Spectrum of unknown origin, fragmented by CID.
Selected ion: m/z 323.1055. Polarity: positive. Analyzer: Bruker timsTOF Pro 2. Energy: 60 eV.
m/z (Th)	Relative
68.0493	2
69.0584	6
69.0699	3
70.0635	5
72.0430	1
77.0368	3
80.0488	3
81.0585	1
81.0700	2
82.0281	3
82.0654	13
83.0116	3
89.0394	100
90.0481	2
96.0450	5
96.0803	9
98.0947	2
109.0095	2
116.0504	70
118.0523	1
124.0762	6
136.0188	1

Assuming [M+H]+, what neutral mass results? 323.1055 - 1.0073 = 322.0982 Da.
formula_candidates=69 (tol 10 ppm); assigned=C15H18N2O4S; error=-1.6 ppm; rdbe=8
Top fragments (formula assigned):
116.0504 C8H6N+, loss of C7H13NO4S
96.0803 C6H10N+, loss of C9H9NO4S
89.0394 C7H5+, loss of C8H14N2O4S
82.0654 C5H8N+, loss of C10H11NO4S
69.0584 C4H7N+, loss of C11H12NO4S
The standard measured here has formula C15H18N2O4S and structure Cc1ccc(C#N)cc1S(=O)(=O)N1CCC(C(=O)O)C(C)C1.
